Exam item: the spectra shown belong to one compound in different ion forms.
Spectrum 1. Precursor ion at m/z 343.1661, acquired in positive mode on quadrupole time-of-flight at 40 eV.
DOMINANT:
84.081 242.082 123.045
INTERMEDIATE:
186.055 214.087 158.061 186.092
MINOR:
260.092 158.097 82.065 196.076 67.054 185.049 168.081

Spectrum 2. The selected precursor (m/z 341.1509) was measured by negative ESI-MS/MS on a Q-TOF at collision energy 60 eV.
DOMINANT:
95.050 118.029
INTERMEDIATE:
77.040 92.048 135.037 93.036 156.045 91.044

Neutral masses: 342.1588 from 343.1661 as [M+H]+; 342.1582 from 341.1509 as [M-H]-.
1. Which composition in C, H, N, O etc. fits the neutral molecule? C19H22N2O4
2. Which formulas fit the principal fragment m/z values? from the [M+H]+ precursor, 242.082 C14H12NO3+, 214.087 C13H12NO2+, 186.055 C11H8NO2+, 123.045 C7H7O2+, 84.081 C5H10N+
3. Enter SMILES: CCc1ccc(C(=O)Nc2cccc(C(=O)OC3CCNCC3)c2)o1
